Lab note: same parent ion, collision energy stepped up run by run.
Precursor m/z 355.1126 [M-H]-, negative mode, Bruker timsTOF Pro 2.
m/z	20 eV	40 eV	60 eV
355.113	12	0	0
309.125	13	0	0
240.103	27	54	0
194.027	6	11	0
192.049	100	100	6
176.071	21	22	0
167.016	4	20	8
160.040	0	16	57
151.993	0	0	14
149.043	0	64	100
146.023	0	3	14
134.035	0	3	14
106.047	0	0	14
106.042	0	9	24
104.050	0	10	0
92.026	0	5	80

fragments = 309.125 C18H17N2O3-, 194.027 C9H8NO2S-, 192.049 C10H10NOS-, 176.071 C10H10NO2-, 160.040 C9H6NO2-, 146.023 C8H4NO2-, 134.035 C8H6O2-, 106.042 C7H6O-
formula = C19H20N2O3S
smiles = COc1ccc(C(=O)N2CSCC2C(=O)NCc2ccccc2)cc1
name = N-benzyl-3-(4-methoxybenzoyl)-1,3-thiazolidine-4-carboxamide
